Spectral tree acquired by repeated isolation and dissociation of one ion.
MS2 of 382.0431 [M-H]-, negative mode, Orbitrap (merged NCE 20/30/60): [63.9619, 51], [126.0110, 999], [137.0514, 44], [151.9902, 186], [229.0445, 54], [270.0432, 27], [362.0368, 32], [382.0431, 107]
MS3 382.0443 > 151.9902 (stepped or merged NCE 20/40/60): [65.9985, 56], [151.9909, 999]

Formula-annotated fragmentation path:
C16H14ClFN3O3S- -(C9H11FN2O2S)-> C7H3ClNO-
FORMULA	C16H15ClFN3O3S
SMILES	O=C(Cc1ccc(Cl)cn1)Nc1cc(N2CCCS2(=O)=O)ccc1F
